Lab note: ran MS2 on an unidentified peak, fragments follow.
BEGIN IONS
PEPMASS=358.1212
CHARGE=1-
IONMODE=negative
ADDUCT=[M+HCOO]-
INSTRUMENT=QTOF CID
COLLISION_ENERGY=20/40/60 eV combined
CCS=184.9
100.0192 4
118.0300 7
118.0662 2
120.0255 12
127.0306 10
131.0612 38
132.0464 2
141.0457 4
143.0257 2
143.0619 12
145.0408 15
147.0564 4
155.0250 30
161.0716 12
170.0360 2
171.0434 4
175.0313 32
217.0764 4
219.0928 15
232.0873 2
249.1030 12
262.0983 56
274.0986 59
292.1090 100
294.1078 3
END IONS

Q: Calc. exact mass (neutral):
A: 313.1227
Q: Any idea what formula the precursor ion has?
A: C18H17FN3O4-
Q: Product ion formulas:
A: 292.1090 C17H14N3O2-, 274.0986 C17H12N3O-, 262.0983 C16H12N3O-, 175.0313 C9H4FN2O-, 131.0612 C8H7N2-
Q: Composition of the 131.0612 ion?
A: C8H7N2-
Q: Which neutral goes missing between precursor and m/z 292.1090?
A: CH3FO2
Q: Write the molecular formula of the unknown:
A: C17H16FN3O2
Q: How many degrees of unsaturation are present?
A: 11
Q: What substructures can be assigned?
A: alcohol; nitrile; urea; benzene ring; aryl fluoride
Q: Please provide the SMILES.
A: N#Cc1ccc(F)c(CNC(=O)NC(CO)c2ccccc2)c1
